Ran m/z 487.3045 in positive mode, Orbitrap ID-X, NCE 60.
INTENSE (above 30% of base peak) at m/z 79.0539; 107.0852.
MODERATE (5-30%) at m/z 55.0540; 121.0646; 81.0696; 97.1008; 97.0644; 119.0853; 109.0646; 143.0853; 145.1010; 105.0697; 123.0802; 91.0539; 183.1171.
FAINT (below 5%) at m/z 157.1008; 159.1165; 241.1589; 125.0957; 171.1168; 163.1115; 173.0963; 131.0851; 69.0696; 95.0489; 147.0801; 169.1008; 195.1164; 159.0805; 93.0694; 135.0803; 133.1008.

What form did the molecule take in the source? [M+H]+. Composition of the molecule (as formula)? C29H42O6. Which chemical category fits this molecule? Steroids and steroid derivatives / Pregnane steroids. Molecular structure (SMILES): CC12CCC(=O)C=C1CCC1C2C(O)CC2(C)C1CCC2(O)C(=O)COC(=O)CCC1CCCC1. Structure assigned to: Hydrocortisone cypionate.
